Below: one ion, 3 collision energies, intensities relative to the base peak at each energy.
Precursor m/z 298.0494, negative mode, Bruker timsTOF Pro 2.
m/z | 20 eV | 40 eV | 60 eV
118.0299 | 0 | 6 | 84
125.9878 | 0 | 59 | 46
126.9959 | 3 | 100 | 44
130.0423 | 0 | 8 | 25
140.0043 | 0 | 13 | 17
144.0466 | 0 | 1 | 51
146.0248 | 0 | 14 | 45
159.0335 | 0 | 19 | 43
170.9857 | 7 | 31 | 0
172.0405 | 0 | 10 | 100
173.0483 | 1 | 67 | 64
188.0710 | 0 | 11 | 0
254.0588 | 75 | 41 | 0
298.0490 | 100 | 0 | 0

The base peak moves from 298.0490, C13H13ClNO5-, at the lowest energy to 172.0405, C10H6NO2-, at the highest.
1. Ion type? [M-H]-
2. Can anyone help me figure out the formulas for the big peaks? 254.0588 C12H13ClNO3-, 188.0710 C11H10NO2-, 173.0483 C10H7NO2-, 172.0405 C10H6NO2-, 159.0335 C9H5NO2-, 146.0248 C8H4NO2-, 144.0466 C9H6NO-, 140.0043 C7H5ClO-
3. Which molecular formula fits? C13H14ClNO5
4. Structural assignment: O=C(O)CC1CN(C(=O)c2cc(O)ccc2Cl)CCO1
